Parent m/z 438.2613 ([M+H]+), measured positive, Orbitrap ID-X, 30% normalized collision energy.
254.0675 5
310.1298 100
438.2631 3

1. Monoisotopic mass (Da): 437.2539
2. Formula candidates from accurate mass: C23H31N7O2 (+0.2 ppm), C12H33F2N9O6 (+4.2 ppm), C15H35F4N7OS (-4.5 ppm), C25H40ClNOS (+4.8 ppm), C16H36FN9S2 (+4.8 ppm); 35 CHNOPSFCl formulas within 5 ppm
3. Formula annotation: C23H31N7O2
4. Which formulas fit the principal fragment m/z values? 310.1298 C16H16N5O2+, 254.0675 C12H8N5O2+
5. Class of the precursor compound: Organoheterocyclic compounds > Pyridines and derivatives > Pyrazolylpyridines
6. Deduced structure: CCCN1CCN(C(=O)c2cnn(-c3cc(-c4nc(C(C)(C)C)no4)ccn3)c2C)CC1
